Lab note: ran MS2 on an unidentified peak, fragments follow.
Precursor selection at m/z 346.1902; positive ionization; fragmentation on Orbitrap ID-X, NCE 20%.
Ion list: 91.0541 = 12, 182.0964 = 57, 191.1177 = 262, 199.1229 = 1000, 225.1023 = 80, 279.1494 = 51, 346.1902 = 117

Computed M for [M+H]+: 346.1902 - 1.0073 = 345.1829
5 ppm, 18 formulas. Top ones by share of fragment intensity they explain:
C15H20FN9 +1.0 ppm, 73%
C14H27N5O3S -1.6 ppm, 22%
C12H21F2N9O -2.3 ppm, 100%
C15H28N3O4P +3.4 ppm, 22%
C22H23N3O -3.4 ppm, 100%
Tied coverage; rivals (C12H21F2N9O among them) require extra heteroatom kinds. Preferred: C22H23N3O, -3.4 ppm, RDBE 13.
Given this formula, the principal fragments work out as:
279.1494 C18H19N2O+, loss of C4H5N
225.1023 C14H13N2O+, loss of C8H11N
199.1229 C13H15N2+, loss of C9H9NO
191.1177 C11H15N2O+, loss of C11H9N
182.0964 C13H12N+, loss of C9H12N2O
Pieces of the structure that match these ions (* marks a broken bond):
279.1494 *CCN(C(=O)Nc1ccc(C)c(C)c1)C(*)c1ccccc1
225.1023 *C(=O)N1CCn2cccc2C1c1ccccc1
199.1229 *N1CCn2cccc2C1c1ccccc1
191.1177 *CCN(*)C(=O)Nc1ccc(C)c(C)c1
The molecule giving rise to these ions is Cc1ccc(NC(=O)N2CCn3cccc3C2c2ccccc2)cc1C (C22H23N3O).
Isomers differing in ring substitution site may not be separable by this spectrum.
